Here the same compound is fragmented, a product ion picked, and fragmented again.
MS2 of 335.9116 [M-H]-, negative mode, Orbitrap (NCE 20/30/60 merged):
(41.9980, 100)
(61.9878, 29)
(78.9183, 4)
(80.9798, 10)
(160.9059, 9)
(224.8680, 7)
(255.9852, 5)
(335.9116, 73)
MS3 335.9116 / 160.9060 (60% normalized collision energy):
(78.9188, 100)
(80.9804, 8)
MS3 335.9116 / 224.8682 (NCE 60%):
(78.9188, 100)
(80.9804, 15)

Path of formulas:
C8H7BrN3O3S2-, minus C4H5N3O3S gives C4H2BrS-
C8H7BrN3O3S2-, minus C4H5N3O gives C4H2BrO2S2-
Question: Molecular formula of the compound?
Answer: C8H8BrN3O3S2
Question: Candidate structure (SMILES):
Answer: C(NS(=O)(=O)c1ccc(Br)s1)c1nc(C)no1
